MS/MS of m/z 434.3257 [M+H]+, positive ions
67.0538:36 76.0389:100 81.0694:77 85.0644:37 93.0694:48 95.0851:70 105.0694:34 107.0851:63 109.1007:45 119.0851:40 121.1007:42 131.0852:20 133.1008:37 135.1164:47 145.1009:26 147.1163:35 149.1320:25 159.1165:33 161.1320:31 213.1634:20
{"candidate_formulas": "C26H43NO4 (-1.8 ppm), C19H43N7O2S (-3.4 ppm), C19H40F5N5 (-4.5 ppm); 12 CHNOPSFCl formulas within 5 ppm", "formula": "C26H43NO4", "precursor_ion": "C26H44NO4+", "class": "Lipids and lipid-like molecules / Steroids and steroid derivatives", "np_class": "Terpenoids; Steroids; Cholane steroids", "smiles": "CC(CCC(=O)NCC(=O)O)C1CCC2C3CCC4CC(O)CCC4(C)C3CCC12C", "name": "Glycolithocholic acid", "instrument": "Orbitrap ID-X", "collision_energy": "60% (normalized)"}
